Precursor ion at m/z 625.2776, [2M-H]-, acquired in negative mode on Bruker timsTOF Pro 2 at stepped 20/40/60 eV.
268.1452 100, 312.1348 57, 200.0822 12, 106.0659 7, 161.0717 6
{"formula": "C17H19N3O3", "smiles": "O=C(O)Cc1cccc(NC(=O)c2ccn(C3CCCC3)n2)c1", "name": "2-[3-(1-cyclopentyl-1H-pyrazole-3-amido)phenyl]acetic acid"}
